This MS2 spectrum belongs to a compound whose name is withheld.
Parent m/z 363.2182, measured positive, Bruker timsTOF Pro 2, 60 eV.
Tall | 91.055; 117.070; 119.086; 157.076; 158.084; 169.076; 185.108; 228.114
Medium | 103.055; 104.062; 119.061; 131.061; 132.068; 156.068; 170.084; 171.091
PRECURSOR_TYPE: [M+H]+
Monoisotopic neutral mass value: 362.2107
Q: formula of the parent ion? C22H27N4O+
Which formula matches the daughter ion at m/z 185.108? C12H13N2+
Neutral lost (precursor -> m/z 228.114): C9H13N
Are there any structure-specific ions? 91.055 = benzyl/tropylium
Which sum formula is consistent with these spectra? C22H26N4O
What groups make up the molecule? urea; benzene ring; piperidine; imidazole
Structure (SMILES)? c1ccc2nc(C3CCN(C(=O)NC(C)c4ccccc4C)CC3)[nH]c2c1
